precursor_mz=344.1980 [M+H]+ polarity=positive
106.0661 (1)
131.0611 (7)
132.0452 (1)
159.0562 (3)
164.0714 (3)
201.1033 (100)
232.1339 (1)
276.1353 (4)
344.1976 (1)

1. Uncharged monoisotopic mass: 343.1896
2. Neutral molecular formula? C19H25N3O3
3. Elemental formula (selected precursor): C19H26N3O3+
4. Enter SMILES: CCCc1nc(C(NC(=O)COC2CCCC2)c2ccccc2)no1
5. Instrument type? Bruker timsTOF Pro 2
6. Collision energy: 20 eV
7. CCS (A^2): 186.8
